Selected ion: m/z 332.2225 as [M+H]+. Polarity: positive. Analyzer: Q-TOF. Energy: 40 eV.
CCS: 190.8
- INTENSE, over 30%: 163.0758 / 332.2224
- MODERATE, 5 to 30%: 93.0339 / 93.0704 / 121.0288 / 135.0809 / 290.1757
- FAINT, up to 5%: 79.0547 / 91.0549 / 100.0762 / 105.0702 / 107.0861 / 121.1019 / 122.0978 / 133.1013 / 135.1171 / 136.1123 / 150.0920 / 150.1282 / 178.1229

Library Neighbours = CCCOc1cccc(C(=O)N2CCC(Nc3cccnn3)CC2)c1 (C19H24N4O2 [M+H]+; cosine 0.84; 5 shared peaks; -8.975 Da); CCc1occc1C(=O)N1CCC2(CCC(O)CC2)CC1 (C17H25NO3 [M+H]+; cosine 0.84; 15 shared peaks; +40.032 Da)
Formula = C20H29NO3
Fragments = 290.1757 C17H24NO3+; 163.0758 C10H11O2+; 135.0809 C9H11O+; 121.0288 C7H5O2+; 93.0704 C7H9+
Smiles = c1ccc(OCCC)cc1C(=O)N1CCC2(CCC(O)CC2)CC1
